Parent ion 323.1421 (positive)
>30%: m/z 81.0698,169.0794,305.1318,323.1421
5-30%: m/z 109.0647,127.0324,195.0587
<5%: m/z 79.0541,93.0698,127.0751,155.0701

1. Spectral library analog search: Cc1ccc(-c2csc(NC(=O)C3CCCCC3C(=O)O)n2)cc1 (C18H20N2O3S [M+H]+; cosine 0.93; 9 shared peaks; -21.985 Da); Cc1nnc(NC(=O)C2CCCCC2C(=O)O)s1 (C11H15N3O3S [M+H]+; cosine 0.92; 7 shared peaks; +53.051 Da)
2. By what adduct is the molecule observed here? [M+H]+
3. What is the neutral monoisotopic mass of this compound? 322.1351
4. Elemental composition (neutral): C16H22N2O3S
5. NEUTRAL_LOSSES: H2O (water) to 305.1318
6. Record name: 2-[(6-methyl-4,5,6,7-tetrahydro-1,3-benzothiazol-2-yl)carbamoyl]cyclohexanecarboxylic acid
7. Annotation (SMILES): CC1CCc2nc(NC(=O)C3CCCCC3C(=O)O)sc2C1
8. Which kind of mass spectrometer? Orbitrap ID-X
9. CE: merged NCE 20/30/60
